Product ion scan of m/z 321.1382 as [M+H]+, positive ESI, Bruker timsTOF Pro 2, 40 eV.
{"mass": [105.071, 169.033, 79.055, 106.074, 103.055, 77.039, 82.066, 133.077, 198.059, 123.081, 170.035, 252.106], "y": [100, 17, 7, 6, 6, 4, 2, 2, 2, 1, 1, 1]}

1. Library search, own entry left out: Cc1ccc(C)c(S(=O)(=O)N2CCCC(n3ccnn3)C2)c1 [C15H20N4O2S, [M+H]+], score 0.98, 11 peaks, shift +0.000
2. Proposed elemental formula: C15H20N4O2S
3. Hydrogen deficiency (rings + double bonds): 8
4. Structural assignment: C1(n2ccnn2)CCCN(S(=O)(=O)c2ccc(C)cc2C)C1
